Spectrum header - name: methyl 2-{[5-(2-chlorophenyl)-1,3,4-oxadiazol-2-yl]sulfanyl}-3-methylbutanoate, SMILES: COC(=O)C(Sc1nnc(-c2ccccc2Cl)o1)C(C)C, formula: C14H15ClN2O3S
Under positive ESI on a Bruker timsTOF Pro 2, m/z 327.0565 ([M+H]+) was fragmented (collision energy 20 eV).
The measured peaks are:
strong (>30%): 235.064 212.989 [C8H6ClN2OS+]
medium (5-30%): 327.057 [C14H16ClN2O3S+] 179.001 [C8H4ClN2O+] 193.053 169.983 115.076 [C6H11O2+] 73.065 [C4H9O+]
Ion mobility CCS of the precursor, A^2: 171.5
